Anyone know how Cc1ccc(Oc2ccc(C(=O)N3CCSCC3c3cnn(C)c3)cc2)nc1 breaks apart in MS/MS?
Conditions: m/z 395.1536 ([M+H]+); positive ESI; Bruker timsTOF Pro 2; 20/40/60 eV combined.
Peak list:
**+++ (>30%)** 212.0712
**++ (5-30%)** 184.0761 287.0853 395.1543
**+ (<5%)** 92.0502 139.0328 156.0812 241.0977
Collision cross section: 190.6
